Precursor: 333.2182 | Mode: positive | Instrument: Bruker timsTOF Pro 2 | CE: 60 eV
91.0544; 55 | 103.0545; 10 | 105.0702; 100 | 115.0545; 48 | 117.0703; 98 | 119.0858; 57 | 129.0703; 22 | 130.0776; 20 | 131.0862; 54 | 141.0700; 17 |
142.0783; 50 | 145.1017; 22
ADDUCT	[M+H]+
NEUTRAL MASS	332.2100
FORMULA	C19H28N2O3
SMILES	Cc1ccccc1C1(C(=O)N2CCNC(CCO)C2)CCOCC1
